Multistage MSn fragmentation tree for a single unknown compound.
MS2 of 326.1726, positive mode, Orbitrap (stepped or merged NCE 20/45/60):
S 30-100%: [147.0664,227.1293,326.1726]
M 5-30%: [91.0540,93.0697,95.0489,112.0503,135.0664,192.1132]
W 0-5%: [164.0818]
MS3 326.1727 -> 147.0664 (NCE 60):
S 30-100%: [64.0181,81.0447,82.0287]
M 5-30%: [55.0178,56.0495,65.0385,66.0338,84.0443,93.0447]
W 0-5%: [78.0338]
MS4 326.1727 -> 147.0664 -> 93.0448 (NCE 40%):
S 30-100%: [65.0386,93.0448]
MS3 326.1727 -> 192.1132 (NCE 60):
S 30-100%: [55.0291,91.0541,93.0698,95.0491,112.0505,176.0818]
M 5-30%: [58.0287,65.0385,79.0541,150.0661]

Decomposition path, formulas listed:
C16H20N7O+ -(C9H13N3O)-> C7H7N4+ -(C2H2N2)-> C5H5N2+
C16H20N7O+ -(C6H6N4)-> C10H14N3O+
How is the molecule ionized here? [M+H]+
Elemental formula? C16H19N7O
Propose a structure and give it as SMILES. Cn1c(C2C(C3CC3)CCN2c2ncnn3cccc23)n[nH]c1=O
